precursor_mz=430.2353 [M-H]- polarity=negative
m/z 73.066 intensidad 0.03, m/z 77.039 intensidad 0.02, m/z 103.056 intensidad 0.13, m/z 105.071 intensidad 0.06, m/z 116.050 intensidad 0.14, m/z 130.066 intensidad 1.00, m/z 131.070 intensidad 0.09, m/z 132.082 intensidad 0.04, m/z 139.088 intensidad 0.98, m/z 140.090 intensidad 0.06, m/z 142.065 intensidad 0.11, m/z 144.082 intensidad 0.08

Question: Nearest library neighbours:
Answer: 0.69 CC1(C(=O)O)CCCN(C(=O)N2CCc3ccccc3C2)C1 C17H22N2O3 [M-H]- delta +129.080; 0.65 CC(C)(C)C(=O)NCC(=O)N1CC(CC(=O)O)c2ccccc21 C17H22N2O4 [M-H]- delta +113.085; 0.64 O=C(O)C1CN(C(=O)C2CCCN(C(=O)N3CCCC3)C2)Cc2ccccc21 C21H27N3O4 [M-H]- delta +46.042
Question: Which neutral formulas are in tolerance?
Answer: C23H33N3O5 (+1.3 ppm), C18H34ClN7O3 (+3.3 ppm), C20H37N3O5S (-6.5 ppm), C15H36Cl2FN9 (-6.7 ppm); 82 CHNOPSFCl formulas within 10 ppm
Question: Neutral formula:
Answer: C23H33N3O5
Question: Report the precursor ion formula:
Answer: C23H32N3O5-
Question: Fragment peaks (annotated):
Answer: 139.088 C7H11N2O-; 130.066 C9H8N-; 116.050 C8H6N-
Question: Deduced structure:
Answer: CC(C)(C)OC(=O)N1CCCCC1CNC(=O)C(=O)N1CCc2ccccc2C1CO
Question: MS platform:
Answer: Bruker timsTOF Pro 2
Question: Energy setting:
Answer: 60 eV
Question: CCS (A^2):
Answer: 210.4
